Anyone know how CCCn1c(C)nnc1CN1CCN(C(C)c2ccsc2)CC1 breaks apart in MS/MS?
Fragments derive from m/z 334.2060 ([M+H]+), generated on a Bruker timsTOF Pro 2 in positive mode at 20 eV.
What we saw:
m/z,I
99.0927,16
111.0270,5
209.1115,30
224.1873,100
334.2068,41
CCS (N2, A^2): 177.9
